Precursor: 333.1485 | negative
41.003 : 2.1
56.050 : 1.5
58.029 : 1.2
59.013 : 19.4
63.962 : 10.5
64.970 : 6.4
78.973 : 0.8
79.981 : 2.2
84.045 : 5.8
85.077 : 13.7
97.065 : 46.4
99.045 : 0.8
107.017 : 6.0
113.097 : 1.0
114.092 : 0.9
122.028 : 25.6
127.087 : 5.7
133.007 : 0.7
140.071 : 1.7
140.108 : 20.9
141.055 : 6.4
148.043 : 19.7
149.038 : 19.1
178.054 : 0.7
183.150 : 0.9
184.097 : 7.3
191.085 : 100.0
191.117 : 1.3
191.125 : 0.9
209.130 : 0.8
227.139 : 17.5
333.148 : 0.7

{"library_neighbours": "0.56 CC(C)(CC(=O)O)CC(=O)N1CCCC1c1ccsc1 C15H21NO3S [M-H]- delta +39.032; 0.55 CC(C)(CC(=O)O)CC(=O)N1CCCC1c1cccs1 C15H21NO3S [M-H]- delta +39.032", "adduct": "[M-H]-", "formula": "C14H26N2O5S", "fragments": "227.139 C11H19N2O3-, 191.085 C7H15N2O2S-, 149.038 C4H9N2O2S-, 148.043 C5H10NO2S-, 140.108 C8H14NO-, 122.028 C3H8NO2S-, 97.065 C6H9O-, 59.013 C2H3O2-", "smiles": "CCCS(=O)(=O)N1CCN(C(=O)CC(C)(C)CC(=O)O)CC1", "instrument": "Orbitrap ID-X", "collision_energy": "NCE 45"}
